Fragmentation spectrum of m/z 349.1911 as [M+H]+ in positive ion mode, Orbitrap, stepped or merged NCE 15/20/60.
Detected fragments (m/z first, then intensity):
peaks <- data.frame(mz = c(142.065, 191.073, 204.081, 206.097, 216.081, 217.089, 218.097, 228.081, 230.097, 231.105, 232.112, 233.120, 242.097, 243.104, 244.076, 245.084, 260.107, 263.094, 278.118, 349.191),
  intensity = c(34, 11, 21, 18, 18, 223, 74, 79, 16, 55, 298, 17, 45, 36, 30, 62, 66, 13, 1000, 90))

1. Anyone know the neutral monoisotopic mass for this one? 348.1838
2. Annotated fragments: 278.118 C18H16NO2+; 232.112 C17H14N+; 217.089 C16H11N+
3. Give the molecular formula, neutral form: C22H24N2O2
4. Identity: Acrivastine
5. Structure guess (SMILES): Cc1ccc(C(=CCN2CCCC2)c2cccc(C=CC(=O)O)n2)cc1
